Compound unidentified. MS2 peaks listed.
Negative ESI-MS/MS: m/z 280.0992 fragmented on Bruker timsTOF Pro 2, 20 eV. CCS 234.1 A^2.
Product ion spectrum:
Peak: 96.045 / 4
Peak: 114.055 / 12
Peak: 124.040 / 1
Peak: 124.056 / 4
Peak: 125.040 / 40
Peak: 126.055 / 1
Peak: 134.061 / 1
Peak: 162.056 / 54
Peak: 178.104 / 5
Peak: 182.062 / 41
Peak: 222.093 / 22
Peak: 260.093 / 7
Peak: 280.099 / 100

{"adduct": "[M-H]-", "formula": "C14H16FNO4", "groups": "carboxylic acid, amide, benzene ring, aryl fluoride", "smiles": "c1c(C)ccc(F)c1OCC(=O)NC1CC(C(=O)O)C1", "name": "(1s,3s)-3-[2-(2-fluoro-5-methylphenoxy)acetamido]cyclobutane-1-carboxylic acid"}
